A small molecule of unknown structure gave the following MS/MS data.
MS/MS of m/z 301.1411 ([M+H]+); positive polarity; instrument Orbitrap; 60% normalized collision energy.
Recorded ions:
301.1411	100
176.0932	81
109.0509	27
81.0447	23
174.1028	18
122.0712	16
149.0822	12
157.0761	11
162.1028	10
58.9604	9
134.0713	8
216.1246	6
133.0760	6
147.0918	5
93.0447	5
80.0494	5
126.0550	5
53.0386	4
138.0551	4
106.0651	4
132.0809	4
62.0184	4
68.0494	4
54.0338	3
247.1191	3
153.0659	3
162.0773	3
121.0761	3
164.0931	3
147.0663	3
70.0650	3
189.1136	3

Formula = C14H16N6O2
Rdbe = 10
Groups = imide, pyrrolidine, pyrimidine
Smiles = c1(N2CC3C(=O)N(C)C(=O)C3C2)c(C)c(C)nc2ncnn12
